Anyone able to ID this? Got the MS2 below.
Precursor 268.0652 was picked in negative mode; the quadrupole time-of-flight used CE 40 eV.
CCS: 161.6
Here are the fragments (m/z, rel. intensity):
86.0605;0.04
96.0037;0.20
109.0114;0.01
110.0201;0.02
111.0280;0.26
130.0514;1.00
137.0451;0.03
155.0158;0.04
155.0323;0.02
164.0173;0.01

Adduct [M-H]- -> M = 268.0652 + 1.0073 = 269.0725 Da
Got 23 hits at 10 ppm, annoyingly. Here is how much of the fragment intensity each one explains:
C12H15NO4S +1.1 ppm, 91%
C10H17F2NOS2 +1.9 ppm, 93%
C9H16FNO5S -3.1 ppm, 93%
Candidate C12H15NO4S preferred (+1.1 ppm, RDBE 6); candidates such as C10H17F2NOS2 achieve the same coverage only with more heteroatom kinds.
Taking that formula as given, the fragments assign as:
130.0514 C5H8NO3-, loss of C7H6OS
111.0280 C6H7S-, loss of C6H7NO4
96.0037 C5H4S-, loss of C7H10NO4
86.0605 C4H8NO-, loss of C8H6O3S
Compound: CC(C(=O)N1CCOCC1C(=O)O)c1cccs1; Formula: C12H15NO4S
